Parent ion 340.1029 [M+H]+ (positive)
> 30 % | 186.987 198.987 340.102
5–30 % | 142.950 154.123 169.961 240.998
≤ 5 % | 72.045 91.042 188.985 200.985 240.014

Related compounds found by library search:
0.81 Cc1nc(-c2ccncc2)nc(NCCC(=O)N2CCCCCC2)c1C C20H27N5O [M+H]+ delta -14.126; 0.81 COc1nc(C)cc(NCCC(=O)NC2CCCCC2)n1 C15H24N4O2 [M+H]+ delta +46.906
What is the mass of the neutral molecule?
339.0946
Top-ranked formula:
C15H22BrN3O
Structure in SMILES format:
Cc1nc(NCCC(=O)NC2CCCCC2)ccc1Br
What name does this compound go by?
3-[(5-bromo-6-methylpyridin-2-yl)amino]-N-cyclohexylpropanamide
Which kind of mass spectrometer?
Bruker timsTOF Pro 2
Which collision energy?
20/40/60 eV combined
Collision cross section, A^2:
176.1
